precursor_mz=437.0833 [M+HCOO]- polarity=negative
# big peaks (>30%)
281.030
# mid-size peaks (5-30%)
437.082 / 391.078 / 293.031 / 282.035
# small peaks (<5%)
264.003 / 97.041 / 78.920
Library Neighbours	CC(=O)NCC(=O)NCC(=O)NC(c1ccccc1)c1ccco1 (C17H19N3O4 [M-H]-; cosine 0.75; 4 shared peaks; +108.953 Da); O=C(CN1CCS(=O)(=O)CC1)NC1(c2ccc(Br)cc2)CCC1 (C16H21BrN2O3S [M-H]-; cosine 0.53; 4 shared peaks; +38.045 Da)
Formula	C17H21BrN4O2
Fragments	391.078 C17H20BrN4O2-; 293.031 C13H14BrN2O-; 281.030 C12H14BrN2O-
Smiles	Cc1noc(CCNC(=O)NC2CCCCc3cc(Br)ccc32)n1
Instrument	Bruker timsTOF Pro 2
Collision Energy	20/40/60 eV combined
Ccs	204.1
